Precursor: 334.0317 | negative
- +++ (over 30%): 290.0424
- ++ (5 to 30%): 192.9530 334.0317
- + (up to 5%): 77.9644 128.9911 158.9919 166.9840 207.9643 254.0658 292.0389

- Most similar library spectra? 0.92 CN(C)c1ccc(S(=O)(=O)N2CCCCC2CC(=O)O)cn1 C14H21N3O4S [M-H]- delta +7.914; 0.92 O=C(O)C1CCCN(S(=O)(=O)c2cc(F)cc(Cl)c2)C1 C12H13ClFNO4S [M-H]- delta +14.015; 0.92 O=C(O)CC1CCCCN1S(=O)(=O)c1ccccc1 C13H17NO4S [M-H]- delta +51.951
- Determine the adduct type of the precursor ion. [M-H]-
- Chemical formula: C13H15ClFNO4S
- What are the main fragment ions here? 290.0424 C12H14ClFNO2S-; 254.0658 C12H13FNO2S-; 207.9643 C6H4ClFNO2S-; 192.9530 C6H3ClFO2S-; 128.9911 C6H3ClF-
- Functional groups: carboxylic acid; sulfonamide; benzene ring; pyrrolidine; aryl fluoride; aryl chloride
- Proposed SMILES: CCC1C(C(=O)O)CCN1S(=O)(=O)c1ccc(F)cc1Cl
- Which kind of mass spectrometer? Bruker timsTOF Pro 2
- Energy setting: 20/40/60 eV combined
- CCS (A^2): 168.3
